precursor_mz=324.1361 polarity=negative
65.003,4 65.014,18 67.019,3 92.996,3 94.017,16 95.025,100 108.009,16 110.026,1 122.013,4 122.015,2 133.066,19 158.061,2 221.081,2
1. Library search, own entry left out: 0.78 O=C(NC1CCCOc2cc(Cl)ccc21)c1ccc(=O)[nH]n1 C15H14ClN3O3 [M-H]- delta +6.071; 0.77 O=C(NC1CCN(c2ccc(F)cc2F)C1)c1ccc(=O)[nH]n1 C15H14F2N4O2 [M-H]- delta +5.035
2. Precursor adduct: [M-H]-
3. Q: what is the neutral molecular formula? C18H19N3O3
4. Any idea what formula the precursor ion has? C18H18N3O3-
5. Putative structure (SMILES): Cc1c(C(NC(=O)c2ccc(=O)[nH]n2)C(C)C)oc2ccccc12
6. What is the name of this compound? N-[2-methyl-1-(3-methyl-1-benzofuran-2-yl)propyl]-6-oxo-1,6-dihydropyridazine-3-carboxamide
7. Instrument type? Bruker timsTOF Pro 2
8. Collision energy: 60 eV
9. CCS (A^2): 189.0
